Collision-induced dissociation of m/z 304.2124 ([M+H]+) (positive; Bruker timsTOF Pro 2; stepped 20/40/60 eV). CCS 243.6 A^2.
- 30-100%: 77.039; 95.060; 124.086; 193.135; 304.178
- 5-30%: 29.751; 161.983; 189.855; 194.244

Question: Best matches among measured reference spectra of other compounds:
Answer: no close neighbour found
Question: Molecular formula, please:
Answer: C16H25N5O
Question: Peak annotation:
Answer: 193.135 C11H17N2O+, 124.086 C6H10N3+, 95.060 C5H7N2+
Question: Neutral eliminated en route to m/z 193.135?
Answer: C5H9N3
Question: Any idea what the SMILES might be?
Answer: Cc1nn(C)c(C)c1C1OCCC1CNCc1nccn1C
